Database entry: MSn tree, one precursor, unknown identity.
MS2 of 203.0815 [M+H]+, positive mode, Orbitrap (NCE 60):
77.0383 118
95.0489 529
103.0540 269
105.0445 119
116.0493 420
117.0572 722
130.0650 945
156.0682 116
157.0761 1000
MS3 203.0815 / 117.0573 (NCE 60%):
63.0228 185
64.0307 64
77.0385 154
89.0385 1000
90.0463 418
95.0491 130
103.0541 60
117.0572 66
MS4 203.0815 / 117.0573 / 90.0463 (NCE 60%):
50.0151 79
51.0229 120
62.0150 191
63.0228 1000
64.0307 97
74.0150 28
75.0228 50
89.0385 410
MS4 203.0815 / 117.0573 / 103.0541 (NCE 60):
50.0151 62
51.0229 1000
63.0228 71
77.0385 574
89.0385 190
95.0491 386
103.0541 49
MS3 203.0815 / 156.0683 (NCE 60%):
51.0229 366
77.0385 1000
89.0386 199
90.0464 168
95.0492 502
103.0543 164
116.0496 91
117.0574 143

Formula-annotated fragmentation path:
C11H11N2O2+, minus CH3O2 gives C10H8N2+
Formula: C11H10N2O2
Smiles: O=C(O)Cc1ccn(-c2ccccc2)n1
Name: 2-(1-phenyl-1H-pyrazol-3-yl)acetic acid
